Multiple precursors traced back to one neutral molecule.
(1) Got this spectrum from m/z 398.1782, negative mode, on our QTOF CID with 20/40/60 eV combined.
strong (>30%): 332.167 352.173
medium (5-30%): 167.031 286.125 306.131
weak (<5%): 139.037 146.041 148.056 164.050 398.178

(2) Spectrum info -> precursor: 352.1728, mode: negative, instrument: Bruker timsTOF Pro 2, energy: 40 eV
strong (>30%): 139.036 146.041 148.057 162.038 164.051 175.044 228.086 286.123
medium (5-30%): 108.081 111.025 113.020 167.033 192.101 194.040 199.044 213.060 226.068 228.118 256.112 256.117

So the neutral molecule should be 353.1800 from 398.1782 as [M+HCOO]-; 353.1801 from 352.1728 as [M-H]-.
{"formula": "C19H25F2NO3", "fragments": "from the [M-H]- precursor, 286.123 C17H17FNO2-, 175.044 C10H6FNO-, 148.057 C9H7FN-, 146.041 C9H5FN-, 139.036 C8H5F2-", "smiles": "CCOC1CC(NC(=O)CCc2cc(F)ccc2F)C12CCOCC2"}
